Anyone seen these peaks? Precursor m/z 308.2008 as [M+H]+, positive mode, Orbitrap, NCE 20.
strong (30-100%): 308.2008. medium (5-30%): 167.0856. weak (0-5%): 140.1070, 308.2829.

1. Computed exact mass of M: 307.1936
2. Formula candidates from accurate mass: C21H25NO (-0.3 ppm), C16H25F4N (+3.9 ppm), C18H26FNO2 (-4.0 ppm); 7 CHNOPSFCl formulas within 5 ppm
3. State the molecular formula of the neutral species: C21H25NO
4. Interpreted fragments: 167.0856 C13H11+
5. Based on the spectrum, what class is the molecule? Benzene and substituted derivatives / Diphenylmethanes
6. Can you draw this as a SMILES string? CN1C2CCC1CC(OC(c1ccccc1)c1ccccc1)C2
7. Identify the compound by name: benztropine
